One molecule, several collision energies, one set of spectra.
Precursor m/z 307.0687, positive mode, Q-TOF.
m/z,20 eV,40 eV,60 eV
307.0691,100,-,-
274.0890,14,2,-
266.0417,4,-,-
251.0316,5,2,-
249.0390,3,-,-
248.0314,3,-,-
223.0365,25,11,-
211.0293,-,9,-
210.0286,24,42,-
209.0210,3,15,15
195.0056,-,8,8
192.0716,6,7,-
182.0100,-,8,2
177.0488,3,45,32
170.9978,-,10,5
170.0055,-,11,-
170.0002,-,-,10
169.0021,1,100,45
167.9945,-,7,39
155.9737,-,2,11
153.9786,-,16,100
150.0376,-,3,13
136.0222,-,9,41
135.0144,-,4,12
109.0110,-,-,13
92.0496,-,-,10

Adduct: [M+H]+
Fragments: 223.0365 C10H11N2S2+, 210.0286 C9H10N2S2+, 209.0210 C9H9N2S2+, 177.0488 C9H9N2S+
Formula: C13H14N4OS2
Smiles: Cc1nc(SCc2nnc(C)o2)c2c(C)c(C)sc2n1
